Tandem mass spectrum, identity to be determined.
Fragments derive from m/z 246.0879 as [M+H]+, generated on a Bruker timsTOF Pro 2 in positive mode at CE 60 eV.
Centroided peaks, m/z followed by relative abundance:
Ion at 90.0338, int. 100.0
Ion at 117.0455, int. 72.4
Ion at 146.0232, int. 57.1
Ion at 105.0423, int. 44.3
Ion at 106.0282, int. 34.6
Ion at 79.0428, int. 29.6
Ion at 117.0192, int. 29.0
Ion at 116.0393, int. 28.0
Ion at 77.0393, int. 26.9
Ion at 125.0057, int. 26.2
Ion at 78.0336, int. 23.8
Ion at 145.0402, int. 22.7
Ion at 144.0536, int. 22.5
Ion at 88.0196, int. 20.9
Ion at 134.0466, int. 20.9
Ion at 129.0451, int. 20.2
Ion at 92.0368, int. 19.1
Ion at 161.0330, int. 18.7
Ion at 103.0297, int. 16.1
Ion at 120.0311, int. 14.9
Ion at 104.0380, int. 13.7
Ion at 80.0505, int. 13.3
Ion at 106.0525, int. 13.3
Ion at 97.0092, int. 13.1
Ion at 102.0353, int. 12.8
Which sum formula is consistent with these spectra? C12H11N3O3. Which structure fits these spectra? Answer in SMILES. COc1cc(C#N)ccc1OCc1noc(C)n1. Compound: 3-methoxy-4-[(5-methyl-1,2,4-oxadiazol-3-yl)methoxy]benzonitrile.
